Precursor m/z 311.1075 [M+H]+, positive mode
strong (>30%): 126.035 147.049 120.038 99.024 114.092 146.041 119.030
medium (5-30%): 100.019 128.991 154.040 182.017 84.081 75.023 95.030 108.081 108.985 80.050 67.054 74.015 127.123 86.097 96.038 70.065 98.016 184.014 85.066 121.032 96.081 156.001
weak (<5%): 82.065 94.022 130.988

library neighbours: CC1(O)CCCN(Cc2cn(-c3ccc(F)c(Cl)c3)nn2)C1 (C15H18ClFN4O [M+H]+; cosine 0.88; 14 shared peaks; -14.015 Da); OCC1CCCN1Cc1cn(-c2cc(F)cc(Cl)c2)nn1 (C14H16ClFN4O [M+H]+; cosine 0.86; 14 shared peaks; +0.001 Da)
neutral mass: 310.0997
formula: C14H16ClFN4O
fragments: 154.040 C9H4N3+; 128.991 C6H3ClF+; 114.092 C6H12NO+
smiles: OCC1CCCN1Cc1cn(-c2ccc(F)c(Cl)c2)nn1
name: [(2S)-1-{[1-(3-chloro-4-fluorophenyl)-1H-1,2,3-triazol-4-yl]methyl}pyrrolidin-2-yl]methanol
instrument: Bruker timsTOF Pro 2
collision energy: 60 eV
ccs: 174.9
